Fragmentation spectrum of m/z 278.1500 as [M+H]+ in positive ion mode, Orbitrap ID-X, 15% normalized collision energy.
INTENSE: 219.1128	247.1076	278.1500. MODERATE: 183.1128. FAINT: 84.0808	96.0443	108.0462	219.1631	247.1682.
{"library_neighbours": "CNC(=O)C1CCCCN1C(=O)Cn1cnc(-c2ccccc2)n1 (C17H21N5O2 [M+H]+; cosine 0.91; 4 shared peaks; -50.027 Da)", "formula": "C14H19N3O3", "neutral_losses": "CH5N (methylamine) to 247.1076", "smiles": "C1(C(=O)NC)CCCCN1C(=O)COc1cccnc1"}
